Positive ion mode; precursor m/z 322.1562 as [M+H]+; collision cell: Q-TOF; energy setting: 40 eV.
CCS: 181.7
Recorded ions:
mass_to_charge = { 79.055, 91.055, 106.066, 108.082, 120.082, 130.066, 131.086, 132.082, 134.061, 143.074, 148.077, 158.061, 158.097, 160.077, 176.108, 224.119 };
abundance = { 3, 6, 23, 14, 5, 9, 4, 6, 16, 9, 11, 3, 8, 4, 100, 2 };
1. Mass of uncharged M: 321.1477
2. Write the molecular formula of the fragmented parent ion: C19H20N3O2+
3. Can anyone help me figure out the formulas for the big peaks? 176.108 C11H14NO+; 148.077 C9H10NO+; 134.061 C8H8NO+; 108.082 C7H10N+; 106.066 C7H8N+
4. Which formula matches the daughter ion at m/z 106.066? C7H8N+
5. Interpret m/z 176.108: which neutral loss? C8H6N2O
6. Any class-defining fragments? 91.055 = benzyl/tropylium
7. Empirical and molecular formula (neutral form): C19H19N3O2
8. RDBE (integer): 12
9. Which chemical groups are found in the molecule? amide, benzene ring, imidazole
10. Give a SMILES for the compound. O=C(Nc1cccc(Cn2cnc3ccccc32)c1)C1CCCO1
